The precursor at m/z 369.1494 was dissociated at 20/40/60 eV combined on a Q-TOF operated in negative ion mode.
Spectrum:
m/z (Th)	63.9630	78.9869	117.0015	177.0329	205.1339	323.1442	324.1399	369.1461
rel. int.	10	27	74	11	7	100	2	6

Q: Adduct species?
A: [M+HCOO]-
Q: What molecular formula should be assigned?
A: C16H24N2O3S
Q: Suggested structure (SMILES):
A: O=C(NC(C)Cc1cc(C)cc(C)c1)NC1CCS(=O)(=O)C1
